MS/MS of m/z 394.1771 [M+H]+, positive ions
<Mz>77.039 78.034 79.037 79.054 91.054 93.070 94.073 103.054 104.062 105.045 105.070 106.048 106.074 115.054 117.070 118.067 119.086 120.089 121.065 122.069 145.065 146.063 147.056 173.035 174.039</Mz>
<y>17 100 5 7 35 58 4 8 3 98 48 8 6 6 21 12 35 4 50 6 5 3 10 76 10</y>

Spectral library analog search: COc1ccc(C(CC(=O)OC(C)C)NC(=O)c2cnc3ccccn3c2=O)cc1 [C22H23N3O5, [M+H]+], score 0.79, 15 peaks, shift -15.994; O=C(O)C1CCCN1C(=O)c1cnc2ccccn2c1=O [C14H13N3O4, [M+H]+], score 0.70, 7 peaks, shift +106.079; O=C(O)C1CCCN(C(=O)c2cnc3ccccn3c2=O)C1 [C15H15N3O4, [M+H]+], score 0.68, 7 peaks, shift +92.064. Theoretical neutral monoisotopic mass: 393.1689. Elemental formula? C22H23N3O4. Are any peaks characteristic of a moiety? 91.054 = benzyl/tropylium; 77.039 = phenyl. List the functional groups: ester, amide, benzene ring, pyridine, pyrimidine. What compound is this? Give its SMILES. Cc1ccc(C(CC(=O)OC(C)C)NC(=O)c2cnc3ccccn3c2=O)cc1. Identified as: propan-2-yl 3-(4-methylphenyl)-3-({4-oxo-4H-pyrido[1,2-a]pyrimidin-3-yl}formamido)propanoate. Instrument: Bruker timsTOF Pro 2. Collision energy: 60 eV. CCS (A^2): 200.8.
